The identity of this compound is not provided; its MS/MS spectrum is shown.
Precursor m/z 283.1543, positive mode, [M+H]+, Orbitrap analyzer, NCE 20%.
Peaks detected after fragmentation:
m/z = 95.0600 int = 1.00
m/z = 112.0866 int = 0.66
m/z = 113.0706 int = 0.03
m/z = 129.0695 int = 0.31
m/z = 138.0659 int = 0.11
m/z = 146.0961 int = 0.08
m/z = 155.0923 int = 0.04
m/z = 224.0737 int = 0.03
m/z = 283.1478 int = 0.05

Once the [M+H]+ adduct is accounted for, M = 283.1543 - 1.0073 = 282.1470 Da.
5 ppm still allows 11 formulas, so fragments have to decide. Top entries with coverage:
C11H18F4N4 +0.9 ppm, 74%
C9H15FN10 +1.8 ppm, 91%
C16H18N4O -3.7 ppm, 99%
C8H20ClFN8 -4.7 ppm, 47%
C9H23N4O4P +4.7 ppm, 48%
C16H18N4O accounts for m/z 138.0659 as C6H8N3O+, something the runner-up C9H15FN10 cannot do.
Most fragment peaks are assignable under C16H18N4O, so it is kept (-3.7 ppm, RDBE 10).
With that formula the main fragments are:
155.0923 C6H11N4O+, loss of C10H8
146.0961 C10H12N+, loss of C6H7N3O
138.0659 C6H8N3O+, loss of C10H11N
129.0695 C10H9+, loss of C6H10N4O
112.0866 C5H10N3+, loss of C11H9NO
95.0600 C5H7N2+, loss of C11H12N2O
This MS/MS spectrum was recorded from Cn1ccc(CNC(=O)N2C3CCC2c2ccccc23)n1, which has the formula C16H18N4O.
